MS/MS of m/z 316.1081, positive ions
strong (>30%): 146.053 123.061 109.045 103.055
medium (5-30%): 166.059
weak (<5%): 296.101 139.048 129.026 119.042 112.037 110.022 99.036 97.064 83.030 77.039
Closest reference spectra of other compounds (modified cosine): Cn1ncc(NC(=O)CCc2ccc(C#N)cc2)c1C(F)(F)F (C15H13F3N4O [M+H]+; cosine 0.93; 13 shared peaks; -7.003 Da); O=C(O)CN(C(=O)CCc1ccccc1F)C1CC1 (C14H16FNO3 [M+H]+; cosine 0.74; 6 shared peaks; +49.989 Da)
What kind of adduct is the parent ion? [M+H]+
Which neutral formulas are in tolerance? C12H13N9S (-2.0 ppm), C9H19FN3O6P (+4.0 ppm), C14H13F4N3O (+4.3 ppm), C17H18NO3P (-5.1 ppm), C15H19ClFNO3 (-9.3 ppm); 52 CHNOPSFCl formulas within 10 ppm
MolecularFormula: C14H13F4N3O
Annotation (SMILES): Cn1ncc(NC(=O)CCc2ccccc2F)c1C(F)(F)F
Compound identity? 3-(2-fluorophenyl)-N-[1-methyl-5-(trifluoromethyl)-1H-pyrazol-4-yl]propanamide
Which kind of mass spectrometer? Bruker timsTOF Pro 2
Which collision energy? 40 eV
